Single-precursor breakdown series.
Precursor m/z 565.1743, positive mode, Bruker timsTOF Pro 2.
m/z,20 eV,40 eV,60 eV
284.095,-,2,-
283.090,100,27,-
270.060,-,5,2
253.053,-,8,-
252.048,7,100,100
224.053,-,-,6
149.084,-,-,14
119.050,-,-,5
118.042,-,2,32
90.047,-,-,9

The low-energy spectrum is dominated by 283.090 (C16H15N2OS+), the high-energy spectrum by 252.048 (C15H10NOS+).
1. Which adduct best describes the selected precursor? [2M+H]+
2. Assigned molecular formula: C16H14N2OS
3. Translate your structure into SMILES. CNC(=O)c1cccc(CSc2cccc(C#N)c2)c1
4. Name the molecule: 3-{[(3-cyanophenyl)sulfanyl]methyl}-N-methylbenzamide
